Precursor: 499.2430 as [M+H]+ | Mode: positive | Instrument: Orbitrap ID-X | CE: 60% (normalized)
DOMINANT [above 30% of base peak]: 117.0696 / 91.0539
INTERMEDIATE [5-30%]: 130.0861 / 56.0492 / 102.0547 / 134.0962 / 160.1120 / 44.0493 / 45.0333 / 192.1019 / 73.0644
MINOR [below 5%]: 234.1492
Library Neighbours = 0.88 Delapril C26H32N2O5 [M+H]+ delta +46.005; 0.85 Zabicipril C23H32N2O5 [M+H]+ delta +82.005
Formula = C27H34N2O7
Class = Amino acids, peptides, and analogues
Groups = carboxylic acid; ester; amide; methoxy; secondary amine; benzene ring
Smiles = CCOC(=O)C(CCc1ccccc1)NC(C)C(=O)N1Cc2cc(OC)c(OC)cc2CC1C(=O)O
Name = Moexipril
